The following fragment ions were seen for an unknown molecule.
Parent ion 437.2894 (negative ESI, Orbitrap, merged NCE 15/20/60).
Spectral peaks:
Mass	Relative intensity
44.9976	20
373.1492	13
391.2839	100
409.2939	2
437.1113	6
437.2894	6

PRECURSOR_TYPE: [M+HCOO]-
List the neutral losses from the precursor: CH2O2 (formic acid from the adduct) to 391.2839
Provide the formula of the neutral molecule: C24H40O4
Predicted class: Lipids and lipid-like molecules > Steroids and steroid derivatives > Bile acids, alcohols and derivatives
NP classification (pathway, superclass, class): Terpenoids / Steroids / Cholane steroids
Predicted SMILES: CC(CCC(=O)O)C1CCC2C3C(O)CC4CC(O)CCC4(C)C3CCC12C
